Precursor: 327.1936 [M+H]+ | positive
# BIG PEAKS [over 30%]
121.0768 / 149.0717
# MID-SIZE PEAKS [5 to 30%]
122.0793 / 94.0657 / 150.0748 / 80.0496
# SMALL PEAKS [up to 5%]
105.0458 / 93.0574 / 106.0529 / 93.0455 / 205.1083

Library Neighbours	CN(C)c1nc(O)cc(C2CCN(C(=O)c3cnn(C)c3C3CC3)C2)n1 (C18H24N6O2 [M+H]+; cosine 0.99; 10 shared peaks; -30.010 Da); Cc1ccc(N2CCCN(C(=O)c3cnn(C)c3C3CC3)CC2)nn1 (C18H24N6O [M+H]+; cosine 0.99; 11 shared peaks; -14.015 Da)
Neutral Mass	326.1855
Candidate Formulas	C17H22N6O (+2.5 ppm), C15H27N4O2P (-2.6 ppm), C13H27FN2O6 (+3.1 ppm), C15H32FO2PS (+5.7 ppm), C14H26N6OS (-7.8 ppm); 33 CHNOPSFCl formulas within 10 ppm
Formula	C17H22N6O
Fragments	149.0717 C8H9N2O+; 121.0768 C7H9N2+; 94.0657 C6H8N+; 80.0496 C5H6N+
Smiles	C1CCN(c2cccnn2)CCN1C(=O)c1cnn(C)c1C1CC1
Name	1-(5-cyclopropyl-1-methyl-1H-pyrazole-4-carbonyl)-4-(pyridazin-3-yl)-1,4-diazepane
Instrument	Bruker timsTOF Pro 2
Collision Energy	40 eV
Ccs	173.7
